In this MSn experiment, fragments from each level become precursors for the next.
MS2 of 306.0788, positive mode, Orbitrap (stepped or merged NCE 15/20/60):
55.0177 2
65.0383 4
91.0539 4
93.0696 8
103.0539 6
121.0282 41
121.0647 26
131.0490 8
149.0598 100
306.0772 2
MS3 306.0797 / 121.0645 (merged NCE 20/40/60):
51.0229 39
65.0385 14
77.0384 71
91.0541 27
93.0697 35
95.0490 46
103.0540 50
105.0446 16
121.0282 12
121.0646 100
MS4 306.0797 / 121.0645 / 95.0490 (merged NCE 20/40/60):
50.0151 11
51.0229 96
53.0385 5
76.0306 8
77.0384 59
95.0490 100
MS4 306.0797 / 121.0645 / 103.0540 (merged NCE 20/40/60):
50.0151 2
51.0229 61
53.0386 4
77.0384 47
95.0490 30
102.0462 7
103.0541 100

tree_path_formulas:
C15H16NO4S+, minus C7H7NO3S gives C8H9O+, minus C2H2 gives C6H7O+
C15H16NO4S+, minus C7H7NO3S gives C8H9O+, minus H2O gives C8H7+
Q: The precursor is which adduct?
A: [M+H]+
Q: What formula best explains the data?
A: C15H15NO4S
Q: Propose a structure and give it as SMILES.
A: N(C(=O)c1ccccc1OCC)c1ccsc1C(=O)OC
